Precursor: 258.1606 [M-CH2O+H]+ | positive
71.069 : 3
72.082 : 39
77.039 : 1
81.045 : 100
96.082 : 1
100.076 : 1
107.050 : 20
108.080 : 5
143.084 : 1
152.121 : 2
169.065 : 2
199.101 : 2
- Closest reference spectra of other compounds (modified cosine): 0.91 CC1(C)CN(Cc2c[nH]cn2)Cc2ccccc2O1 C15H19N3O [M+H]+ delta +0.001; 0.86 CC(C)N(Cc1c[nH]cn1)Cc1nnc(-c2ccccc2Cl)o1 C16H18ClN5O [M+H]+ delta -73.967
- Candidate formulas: C8H23ClFN7O (+0.8 ppm), C16H21N3O2 (+1.8 ppm), C11H22ClN7 (+4.8 ppm), C10H23F2N3O4 (-6.2 ppm), C13H25N3O2S (-10.0 ppm); 14 CHNOPSFCl formulas within 10 ppm
- Top-ranked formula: C16H21N3O2
- Annotated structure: COc1ccc2c(c1)OCCCC2NCc1cncn1C
- Which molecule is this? 8-methoxy-N-[(1-methyl-1H-imidazol-5-yl)methyl]-2,3,4,5-tetrahydro-1-benzoxepin-5-amine
- MS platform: Bruker timsTOF Pro 2
- Which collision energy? 40 eV
- Collision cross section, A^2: 157.4
